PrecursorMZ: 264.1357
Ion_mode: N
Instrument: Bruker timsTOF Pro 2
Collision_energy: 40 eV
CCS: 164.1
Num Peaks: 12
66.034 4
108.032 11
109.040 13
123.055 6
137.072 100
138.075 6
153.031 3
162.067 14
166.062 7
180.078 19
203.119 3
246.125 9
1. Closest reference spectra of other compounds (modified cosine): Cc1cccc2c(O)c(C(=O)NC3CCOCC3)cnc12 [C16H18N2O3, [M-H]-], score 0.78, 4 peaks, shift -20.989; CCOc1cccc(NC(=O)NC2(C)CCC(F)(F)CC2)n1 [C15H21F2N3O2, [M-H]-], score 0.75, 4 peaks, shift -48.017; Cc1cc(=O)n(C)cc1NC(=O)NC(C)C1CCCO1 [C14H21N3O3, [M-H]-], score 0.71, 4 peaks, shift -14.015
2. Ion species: [M-H]-
3. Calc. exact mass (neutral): 265.1426
4. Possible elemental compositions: C13H19N3O3 (+1.3 ppm), C11H21F2N3S (+2.1 ppm), C12H24ClNO3 (-5.6 ppm); 10 CHNOPSFCl formulas within 10 ppm
5. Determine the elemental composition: C13H19N3O3
6. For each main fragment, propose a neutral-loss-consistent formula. 180.078 C8H10N3O2-; 162.067 C8H8N3O-; 137.072 C7H9N2O-
7. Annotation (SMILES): CN(CC1(O)CCCC1)C(=O)c1cc(C(N)=O)c[nH]1
8. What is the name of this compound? N2-[(1-hydroxycyclopentyl)methyl]-N2-methyl-1H-pyrrole-2,4-dicarboxamide
